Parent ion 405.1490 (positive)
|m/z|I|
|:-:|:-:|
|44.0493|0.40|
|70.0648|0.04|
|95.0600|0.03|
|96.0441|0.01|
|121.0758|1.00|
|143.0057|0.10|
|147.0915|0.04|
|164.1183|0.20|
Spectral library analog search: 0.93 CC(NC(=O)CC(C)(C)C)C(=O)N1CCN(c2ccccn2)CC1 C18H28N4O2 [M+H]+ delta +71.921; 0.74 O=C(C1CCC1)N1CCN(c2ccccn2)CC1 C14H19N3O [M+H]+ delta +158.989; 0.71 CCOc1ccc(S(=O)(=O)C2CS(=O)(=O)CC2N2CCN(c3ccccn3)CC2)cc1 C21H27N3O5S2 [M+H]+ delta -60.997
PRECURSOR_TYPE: [M+H]+
Determine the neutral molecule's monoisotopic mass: 404.1415
MolecularFormula: C20H22ClFN4O2
Structure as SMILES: CC(NC(=O)Cc1c(F)cccc1Cl)C(=O)N1CCN(c2ccccn2)CC1
So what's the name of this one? 2-(2-CHLORO-6-FLUOROPHENYL)-N-{1-OXO-1-[4-(PYRIDIN-2-YL)PIPERAZIN-1-YL]PROPAN-2-YL}ACETAMIDE
Which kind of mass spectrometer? Orbitrap ID-X
Which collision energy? NCE 60
